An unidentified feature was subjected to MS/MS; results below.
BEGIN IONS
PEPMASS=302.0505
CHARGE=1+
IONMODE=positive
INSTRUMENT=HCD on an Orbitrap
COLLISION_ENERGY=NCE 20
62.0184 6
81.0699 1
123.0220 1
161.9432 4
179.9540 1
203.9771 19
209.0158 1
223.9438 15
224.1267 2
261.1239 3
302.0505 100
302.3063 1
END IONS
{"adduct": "[M+H]+", "neutral_mass": "301.0426", "precursor_ion": "C11H17BrN3O2+", "fragments": "203.9771 C5H7BrN3O+", "formula": "C11H16BrN3O2", "rdbe": "5", "groups": "alcohol, aryl bromide", "smiles": "Cn1ncc(NC2CCC(O)CC2)c(Br)c1=O"}
